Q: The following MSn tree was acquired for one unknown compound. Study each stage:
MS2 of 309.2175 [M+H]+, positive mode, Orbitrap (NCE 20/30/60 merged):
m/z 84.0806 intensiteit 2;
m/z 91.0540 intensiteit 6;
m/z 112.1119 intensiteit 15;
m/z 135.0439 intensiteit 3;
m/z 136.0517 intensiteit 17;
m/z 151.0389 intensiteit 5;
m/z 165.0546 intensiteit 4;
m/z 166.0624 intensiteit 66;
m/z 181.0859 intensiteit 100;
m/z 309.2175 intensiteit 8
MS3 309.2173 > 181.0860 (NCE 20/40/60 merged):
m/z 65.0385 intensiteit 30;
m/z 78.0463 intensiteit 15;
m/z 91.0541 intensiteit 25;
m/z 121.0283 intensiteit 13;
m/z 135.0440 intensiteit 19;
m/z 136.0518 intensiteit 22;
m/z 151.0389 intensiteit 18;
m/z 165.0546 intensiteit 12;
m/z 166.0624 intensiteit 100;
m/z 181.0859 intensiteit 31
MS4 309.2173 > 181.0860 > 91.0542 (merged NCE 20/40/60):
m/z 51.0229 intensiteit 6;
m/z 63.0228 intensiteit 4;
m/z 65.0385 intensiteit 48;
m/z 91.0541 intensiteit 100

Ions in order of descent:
C17H29N2O3+ -(C7H16N2)-> C10H13O3+ -(C3H6O3)-> C7H7+
Formula	C17H28N2O3
Smiles	CCN1CCCC1CNCc1ccc(OC)c(OC)c1OC
